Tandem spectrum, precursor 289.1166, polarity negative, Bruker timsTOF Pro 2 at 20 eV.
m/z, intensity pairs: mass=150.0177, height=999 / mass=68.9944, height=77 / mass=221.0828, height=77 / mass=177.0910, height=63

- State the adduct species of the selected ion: [M-H]-
- Best-fit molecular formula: C13H17F3N2O2
- Proper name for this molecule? 3-methyl-N-(4-methylcyclohexyl)-5-(trifluoromethyl)-1,2-oxazole-4-carboxamide
- Structural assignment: C1CC(NC(=O)c2c(C)noc2C(F)(F)F)CCC1C
